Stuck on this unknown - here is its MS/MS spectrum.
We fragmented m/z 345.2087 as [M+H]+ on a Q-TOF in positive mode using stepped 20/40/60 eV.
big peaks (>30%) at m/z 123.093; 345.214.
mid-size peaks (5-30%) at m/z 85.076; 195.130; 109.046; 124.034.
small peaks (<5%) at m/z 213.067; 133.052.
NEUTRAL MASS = 344.2012
FRAGMENTS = 109.046 C7H6F+; 85.076 C4H9N2+
FORMULA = C19H25FN4O
RDBE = 9
GROUPS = amide; tertiary amine; benzene ring; piperazine; pyrazole; aryl fluoride
NAME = 2-(3,5-dimethyl-1H-pyrazol-4-yl)-1-{4-[(3-fluorophenyl)methyl]piperazin-1-yl}propan-1-one
SMILES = Cc1n[nH]c(C)c1C(C)C(=O)N1CCN(Cc2cccc(F)c2)CC1
